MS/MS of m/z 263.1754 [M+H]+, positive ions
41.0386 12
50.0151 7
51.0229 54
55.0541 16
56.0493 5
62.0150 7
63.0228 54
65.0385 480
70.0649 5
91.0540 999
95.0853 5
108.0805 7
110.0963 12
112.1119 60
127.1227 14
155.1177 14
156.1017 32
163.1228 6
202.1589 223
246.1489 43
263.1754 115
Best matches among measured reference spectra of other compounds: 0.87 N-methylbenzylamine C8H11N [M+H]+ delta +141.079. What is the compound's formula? C15H22N2O2. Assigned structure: CC1(C)CC(N)CN(C(=O)OCc2ccccc2)C1. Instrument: Orbitrap ID-X, MSn scans merged into one pseudo-MS2. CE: merged NCE 20/30/40/60.
